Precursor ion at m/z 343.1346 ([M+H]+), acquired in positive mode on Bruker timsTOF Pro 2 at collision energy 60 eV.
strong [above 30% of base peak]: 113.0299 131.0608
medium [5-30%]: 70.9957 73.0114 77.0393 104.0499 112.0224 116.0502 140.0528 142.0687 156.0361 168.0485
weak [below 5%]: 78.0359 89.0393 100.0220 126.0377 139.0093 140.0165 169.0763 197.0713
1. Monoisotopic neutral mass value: 342.1263
2. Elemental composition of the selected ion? C16H19N6OS+
3. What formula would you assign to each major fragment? 168.0485 C8H10NOS+, 142.0687 C7H12NS+, 140.0528 C7H10NS+, 116.0502 C8H6N+, 113.0299 C5H7NS+, 112.0224 C5H6NS+, 104.0499 C7H6N+, 77.0393 C6H5+
4. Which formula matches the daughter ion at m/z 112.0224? C5H6NS+
5. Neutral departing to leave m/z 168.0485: C8H9N5
6. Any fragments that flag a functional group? 77.0393 = phenyl
7. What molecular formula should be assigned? C16H18N6OS
8. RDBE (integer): 11
9. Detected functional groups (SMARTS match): amide; benzene ring; thiazole
10. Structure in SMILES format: CCCc1nc(C)c(C(=O)NCc2ccc(-c3nnn[nH]3)cc2)s1
